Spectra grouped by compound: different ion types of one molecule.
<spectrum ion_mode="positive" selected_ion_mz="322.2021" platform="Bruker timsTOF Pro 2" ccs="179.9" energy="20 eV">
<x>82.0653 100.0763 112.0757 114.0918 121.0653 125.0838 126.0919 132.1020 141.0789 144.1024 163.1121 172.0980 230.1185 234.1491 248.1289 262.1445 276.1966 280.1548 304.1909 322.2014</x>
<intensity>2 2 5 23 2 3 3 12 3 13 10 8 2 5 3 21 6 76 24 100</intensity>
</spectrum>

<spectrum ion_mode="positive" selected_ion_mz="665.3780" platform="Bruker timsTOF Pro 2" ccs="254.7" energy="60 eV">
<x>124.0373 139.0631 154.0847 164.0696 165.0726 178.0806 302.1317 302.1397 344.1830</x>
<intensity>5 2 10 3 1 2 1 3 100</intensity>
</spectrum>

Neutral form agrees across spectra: 321.1948 from 322.2021 as [M+H]+; 321.1944 from 665.3780 as [2M+Na]+.
{"formula": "C18H27NO4", "fragments": "from the [M+H]+ precursor, 304.1909 C18H26NO3+; 280.1548 C15H22NO4+; 262.1445 C15H20NO3+; 144.1024 C7H14NO2+; 114.0918 C6H12NO+", "smiles": "C1C(OC)CC(CO)N1C(=O)COc1cc(C)ccc1C(C)C"}
